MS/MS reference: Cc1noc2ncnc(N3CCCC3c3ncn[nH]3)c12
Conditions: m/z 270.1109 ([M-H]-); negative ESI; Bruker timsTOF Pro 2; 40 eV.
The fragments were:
161.0477	2.1 C7H5N4O-
149.0463	17.4 C6H5N4O-
122.0363	13.6 C5H4N3O-
120.0565	8.0 C6H6N3-
108.0571	100.0 C5H6N3-
107.0488	2.7
106.0411	31.7 C5H4N3-
94.0403	5.2 C4H4N3-
Ion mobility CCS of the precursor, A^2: 158.9
